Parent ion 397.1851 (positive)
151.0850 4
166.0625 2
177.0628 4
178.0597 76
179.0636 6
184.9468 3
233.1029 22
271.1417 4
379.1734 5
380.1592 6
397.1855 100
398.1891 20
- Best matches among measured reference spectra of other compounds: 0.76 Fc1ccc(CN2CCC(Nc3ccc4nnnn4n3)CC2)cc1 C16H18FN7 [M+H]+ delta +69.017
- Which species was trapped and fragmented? [M+Na]+
- Formulas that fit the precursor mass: C19H26N4O4 (+1.3 ppm), C16H30ClF3N2O2 (+2.9 ppm), C17H31N2O5P (-3.2 ppm), C11H27FN6O7 (+9.0 ppm); 61 CHNOPSFCl formulas within 10 ppm
- Molecular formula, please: C19H26N4O4
- Give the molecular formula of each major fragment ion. 380.1592 C19H23N3NaO4+, 379.1734 C19H24N4NaO3+, 233.1029 C11H13N4O2+, 178.0597 C6H9N3NaO2+, 151.0850 C6H12N2NaO+
- Functional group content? amide; urea; benzene ring; piperazine
- Write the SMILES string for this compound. Cc1cc(C)cc(OCC(=O)N2CCN(C(=O)C3(NC(N)=O)CC3)CC2)c1
- Instrument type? Bruker timsTOF Pro 2
- Which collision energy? 40 eV
- Collision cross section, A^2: 191.1
